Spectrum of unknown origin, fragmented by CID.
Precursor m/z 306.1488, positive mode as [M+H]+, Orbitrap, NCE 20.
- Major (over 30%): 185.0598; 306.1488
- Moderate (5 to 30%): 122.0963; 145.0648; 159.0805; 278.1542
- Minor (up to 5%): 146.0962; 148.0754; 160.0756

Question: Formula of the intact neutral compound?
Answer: C20H19NO2
Question: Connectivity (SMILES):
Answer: Cc1ccc(C)c(NC(=O)C2=Cc3ccc(C)cc3OC=C2)c1
